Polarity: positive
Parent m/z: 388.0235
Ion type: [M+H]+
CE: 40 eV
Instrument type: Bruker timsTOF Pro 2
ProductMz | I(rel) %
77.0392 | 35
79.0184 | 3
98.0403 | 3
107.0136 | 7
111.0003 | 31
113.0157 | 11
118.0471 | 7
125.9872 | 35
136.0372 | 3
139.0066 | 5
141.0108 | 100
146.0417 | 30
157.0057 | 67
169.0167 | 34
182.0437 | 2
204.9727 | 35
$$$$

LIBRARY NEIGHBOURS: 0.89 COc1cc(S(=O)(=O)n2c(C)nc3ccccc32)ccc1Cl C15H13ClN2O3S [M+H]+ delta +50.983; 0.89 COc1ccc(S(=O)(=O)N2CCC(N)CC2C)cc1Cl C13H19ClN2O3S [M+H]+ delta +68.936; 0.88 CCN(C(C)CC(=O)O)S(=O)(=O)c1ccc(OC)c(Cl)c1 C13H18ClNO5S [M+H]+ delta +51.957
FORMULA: C13H13ClF3NO5S
FRAGMENTS: 146.0417 C6H6F2NO+; 136.0372 C5H5F3N+; 118.0471 C5H6F2N+; 113.0157 C6H6Cl+
SMILES: C1CC(C(=O)O)(C(F)(F)F)CN1S(=O)(=O)c1ccc(OC)c(Cl)c1
